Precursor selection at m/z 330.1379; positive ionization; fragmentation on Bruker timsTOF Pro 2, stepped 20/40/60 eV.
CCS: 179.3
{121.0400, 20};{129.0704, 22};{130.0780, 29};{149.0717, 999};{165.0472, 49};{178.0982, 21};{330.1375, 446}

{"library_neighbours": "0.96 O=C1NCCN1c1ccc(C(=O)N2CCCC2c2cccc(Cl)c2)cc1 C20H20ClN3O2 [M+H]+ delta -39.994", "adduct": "[M+H]+", "formula": "C18H20ClN3O", "fragments": "165.0472 C10H10Cl+, 149.0717 C8H9N2O+", "smiles": "c1ccc(C2CCCN2C(=O)c2[nH]nc3c2CCCC3)cc1Cl"}
